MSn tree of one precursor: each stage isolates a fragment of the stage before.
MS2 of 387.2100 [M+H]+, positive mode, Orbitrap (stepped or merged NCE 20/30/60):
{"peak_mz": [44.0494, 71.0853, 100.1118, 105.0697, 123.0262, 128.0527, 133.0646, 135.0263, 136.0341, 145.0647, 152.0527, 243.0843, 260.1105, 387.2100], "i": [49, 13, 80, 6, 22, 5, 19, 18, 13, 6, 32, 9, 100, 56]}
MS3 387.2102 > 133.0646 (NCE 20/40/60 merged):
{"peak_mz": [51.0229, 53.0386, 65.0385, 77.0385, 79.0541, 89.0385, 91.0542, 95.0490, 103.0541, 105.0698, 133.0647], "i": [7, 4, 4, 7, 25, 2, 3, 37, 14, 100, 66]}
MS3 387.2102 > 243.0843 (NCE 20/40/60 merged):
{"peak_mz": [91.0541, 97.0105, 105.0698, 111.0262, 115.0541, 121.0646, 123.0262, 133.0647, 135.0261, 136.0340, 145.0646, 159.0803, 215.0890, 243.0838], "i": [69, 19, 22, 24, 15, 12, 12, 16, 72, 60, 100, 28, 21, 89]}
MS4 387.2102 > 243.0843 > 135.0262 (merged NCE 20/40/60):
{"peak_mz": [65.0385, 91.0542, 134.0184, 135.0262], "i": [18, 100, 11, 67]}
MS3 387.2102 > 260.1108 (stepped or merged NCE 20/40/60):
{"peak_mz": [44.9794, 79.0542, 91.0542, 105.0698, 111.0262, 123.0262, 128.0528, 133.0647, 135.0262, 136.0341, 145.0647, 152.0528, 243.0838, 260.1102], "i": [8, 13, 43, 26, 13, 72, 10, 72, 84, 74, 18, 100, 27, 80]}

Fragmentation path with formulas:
C22H31N2O2S+ -(C13H22N2OS)-> C9H9O+
C22H31N2O2S+ -(C7H16N2O)-> C15H15OS+ -(C7H8O)-> C8H7S+
C22H31N2O2S+ -(C7H13NO)-> C15H18NOS+
1. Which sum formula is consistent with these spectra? C22H30N2O2S
2. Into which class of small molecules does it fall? Carboxylic acids and derivatives / Amino acids, peptides, and analogues
3. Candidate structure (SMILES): C(=O)(CNCC(C)CC)N1CCc2sccc2C1COc1cccc(C)c1
4. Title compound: RU-SKI 43
